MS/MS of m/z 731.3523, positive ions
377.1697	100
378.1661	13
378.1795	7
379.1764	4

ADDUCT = [2M+Na]+
FORMULA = C18H22N6O2
FRAGMENTS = 377.1697 C18H22N6NaO2+
INSTRUMENT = Bruker timsTOF Pro 2
COLLISION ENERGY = 20 eV
CCS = 262.6
